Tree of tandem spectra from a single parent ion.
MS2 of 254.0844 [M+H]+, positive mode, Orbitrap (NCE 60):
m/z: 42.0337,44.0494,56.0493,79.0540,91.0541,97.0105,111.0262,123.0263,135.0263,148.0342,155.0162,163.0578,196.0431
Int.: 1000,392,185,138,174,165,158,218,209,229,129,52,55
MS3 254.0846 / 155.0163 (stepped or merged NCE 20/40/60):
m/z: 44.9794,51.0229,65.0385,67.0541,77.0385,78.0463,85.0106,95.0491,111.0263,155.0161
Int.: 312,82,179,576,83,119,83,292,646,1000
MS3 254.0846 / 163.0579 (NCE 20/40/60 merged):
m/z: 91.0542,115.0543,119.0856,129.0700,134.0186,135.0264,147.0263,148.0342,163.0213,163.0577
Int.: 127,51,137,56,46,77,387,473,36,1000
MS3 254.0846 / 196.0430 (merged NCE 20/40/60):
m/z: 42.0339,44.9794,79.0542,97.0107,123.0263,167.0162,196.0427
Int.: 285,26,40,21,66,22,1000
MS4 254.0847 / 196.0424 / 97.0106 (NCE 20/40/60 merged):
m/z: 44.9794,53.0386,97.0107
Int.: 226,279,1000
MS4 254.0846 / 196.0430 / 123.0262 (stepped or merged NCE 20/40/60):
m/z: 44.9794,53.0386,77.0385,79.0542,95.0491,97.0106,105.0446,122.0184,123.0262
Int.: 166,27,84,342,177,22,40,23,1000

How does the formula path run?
C12H16NO3S+, minus C5H9NO gives C7H7O2S+
C12H16NO3S+, minus C2H5NO3 gives C10H11S+
C12H16NO3S+, minus C3H6O gives C9H10NO2S+, minus C4H5NO2 gives C5H5S+
C12H16NO3S+, minus C3H6O gives C9H10NO2S+, minus C2H3NO2 gives C7H7S+
{"formula": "C12H15NO3S", "smiles": "O=C(O)c1cc2c(s1)C1(CCNCC1)OCC2"}
